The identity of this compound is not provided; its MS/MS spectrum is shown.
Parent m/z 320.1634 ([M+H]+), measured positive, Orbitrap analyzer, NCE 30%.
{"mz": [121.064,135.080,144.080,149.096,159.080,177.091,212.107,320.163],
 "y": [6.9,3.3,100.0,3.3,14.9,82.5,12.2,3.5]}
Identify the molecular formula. C21H21NO2
Elucidated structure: COc1ccc(CCCC(=O)Nc2ccc3ccccc3c2)cc1
Name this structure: 4-(4-methoxyphenyl)-N-(naphthalen-2-yl)butanamide
